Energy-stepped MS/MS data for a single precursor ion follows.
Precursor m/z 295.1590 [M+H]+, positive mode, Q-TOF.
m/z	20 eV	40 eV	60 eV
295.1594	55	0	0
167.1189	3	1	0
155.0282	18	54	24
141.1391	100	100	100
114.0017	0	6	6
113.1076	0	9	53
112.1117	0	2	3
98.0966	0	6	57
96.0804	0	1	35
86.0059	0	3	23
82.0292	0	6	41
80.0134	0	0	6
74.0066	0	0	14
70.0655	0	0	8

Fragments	155.0282 C6H7N2OS+, 141.1391 C8H17N2+, 113.1076 C6H13N2+, 98.0966 C6H12N+, 96.0804 C6H10N+, 82.0292 C4H4NO+
Formula	C14H22N4OS
Smiles	CNc1snc(C)c1C(=O)N1CCC2CCC(C1)N2C
